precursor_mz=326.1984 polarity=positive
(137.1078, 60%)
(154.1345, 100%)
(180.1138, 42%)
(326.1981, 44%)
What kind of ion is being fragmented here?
[M+H]+
What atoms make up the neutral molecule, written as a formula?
C18H23N5O
Chemical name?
1-[2-(3-cyanophenyl)ethyl]-3-{[1-(2-methylpropyl)-1H-imidazol-2-yl]methyl}urea
Proposed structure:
CC(C)Cn1ccnc1CNC(=O)NCCc1cccc(C#N)c1
Which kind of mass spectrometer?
Bruker timsTOF Pro 2
CE:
20 eV
CCS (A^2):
174.4
